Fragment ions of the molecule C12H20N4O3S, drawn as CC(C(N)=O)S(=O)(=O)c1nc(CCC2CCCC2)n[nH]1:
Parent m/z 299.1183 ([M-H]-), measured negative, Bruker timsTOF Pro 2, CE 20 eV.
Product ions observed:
strong (>30%): 256.1128 [C11H18N3O2S-] 299.1193 [C12H19N4O3S-]
medium (5-30%): 179.1307 235.1567 282.0921 [C12H16N3O3S-]
weak (<5%): 202.1350 218.1301 234.1252
Ion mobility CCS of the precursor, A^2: 172.0
